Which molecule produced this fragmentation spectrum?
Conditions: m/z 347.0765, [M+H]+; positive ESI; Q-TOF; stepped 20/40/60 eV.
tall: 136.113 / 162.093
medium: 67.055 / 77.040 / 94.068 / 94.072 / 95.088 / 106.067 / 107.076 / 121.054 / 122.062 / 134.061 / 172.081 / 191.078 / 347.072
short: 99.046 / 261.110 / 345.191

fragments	162.093 C10H12NO+, 136.113 C9H14N+, 77.040 C6H5+
diagnostic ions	77.040 = phenyl
formula	C17H19BrN2O
rdbe	9
groups	amide; benzene ring; aryl bromide
smiles	Cc1cc(Br)ccc1NC(=O)c1cc(C)n(C2CC2)c1C
